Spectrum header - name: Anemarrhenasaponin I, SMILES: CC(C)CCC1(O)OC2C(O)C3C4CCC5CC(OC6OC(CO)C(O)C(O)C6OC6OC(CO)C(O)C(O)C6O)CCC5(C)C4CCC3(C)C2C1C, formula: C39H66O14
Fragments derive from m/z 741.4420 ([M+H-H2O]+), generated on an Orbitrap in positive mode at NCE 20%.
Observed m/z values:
# major
85.028 [C4H5O2+], 145.050 [C6H9O4+], 253.196 [C19H25+], 271.207 [C19H27O+]
# moderate
91.039 [C3H7O3+], 97.028 [C5H5O2+], 127.039 [C6H7O3+], 163.061 [C6H11O5+], 381.315 [C27H41O+]
